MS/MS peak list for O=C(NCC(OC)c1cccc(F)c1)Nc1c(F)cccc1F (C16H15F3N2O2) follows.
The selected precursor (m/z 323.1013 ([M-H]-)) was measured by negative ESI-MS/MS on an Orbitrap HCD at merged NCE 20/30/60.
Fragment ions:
{"mz": [128.0309,136.0560,323.1001,41.9980,303.0939,151.0305,88.0185],
 "h": [100,12,11,8,5,5,4],
 "label": ["C6H4F2N-","C8H7FN-","C16H14F3N2O2-","CNO-","C16H13F2N2O2-","","C6H2N-"]}
